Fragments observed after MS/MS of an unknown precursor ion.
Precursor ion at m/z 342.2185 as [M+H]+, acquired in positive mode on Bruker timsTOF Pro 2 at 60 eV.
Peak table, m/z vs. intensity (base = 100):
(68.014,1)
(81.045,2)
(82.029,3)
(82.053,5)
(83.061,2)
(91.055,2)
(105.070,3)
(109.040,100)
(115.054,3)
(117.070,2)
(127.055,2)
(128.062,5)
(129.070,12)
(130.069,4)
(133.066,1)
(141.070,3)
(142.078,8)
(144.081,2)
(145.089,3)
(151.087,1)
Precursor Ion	C20H28N3O2+
Fragments	142.078 C11H10+, 129.070 C10H9+, 109.040 C5H5N2O+
Formula	C20H27N3O2
Rdbe	9
Groups	amide, benzene ring, pyrazole
Smiles	CCC1(CNC(=O)c2cn(C(C)C)nc2C)OCCc2ccccc21
Name	N-[(1-ethyl-3,4-dihydro-1H-2-benzopyran-1-yl)methyl]-3-methyl-1-(propan-2-yl)-1H-pyrazole-4-carboxamide
